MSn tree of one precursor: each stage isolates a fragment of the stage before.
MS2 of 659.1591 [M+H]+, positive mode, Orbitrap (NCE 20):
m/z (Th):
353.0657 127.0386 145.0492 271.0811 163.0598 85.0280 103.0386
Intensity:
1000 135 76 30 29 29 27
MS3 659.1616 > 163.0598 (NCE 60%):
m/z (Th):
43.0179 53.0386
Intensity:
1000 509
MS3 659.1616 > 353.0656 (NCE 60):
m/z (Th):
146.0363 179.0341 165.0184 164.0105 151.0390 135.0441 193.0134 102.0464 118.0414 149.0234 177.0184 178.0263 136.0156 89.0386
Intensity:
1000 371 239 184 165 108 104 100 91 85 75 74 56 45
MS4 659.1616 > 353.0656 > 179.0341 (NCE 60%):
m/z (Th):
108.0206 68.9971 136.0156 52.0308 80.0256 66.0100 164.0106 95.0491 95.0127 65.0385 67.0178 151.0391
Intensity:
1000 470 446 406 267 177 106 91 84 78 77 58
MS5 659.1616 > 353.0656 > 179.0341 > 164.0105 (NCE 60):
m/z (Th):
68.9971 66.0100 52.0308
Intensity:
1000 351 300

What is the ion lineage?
C31H31O16+ -(C25H20O11)-> C6H11O5+
C31H31O16+ -(C12H18O9)-> C19H13O7+ -(C10H6O3)-> C9H7O4+ -(CH3)-> C8H4O4+
Q: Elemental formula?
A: C31H30O16
Q: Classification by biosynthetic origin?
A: Shikimates and Phenylpropanoids; Coumarins; Simple coumarins
Q: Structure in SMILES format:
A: COc1cc2cc(Oc3ccc4ccc(=O)oc4c3)c(=O)oc2cc1OC1OC(COC(=O)CC(C)(O)CC(=O)O)C(O)C(O)C1O
Q: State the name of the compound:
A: HY-N8128
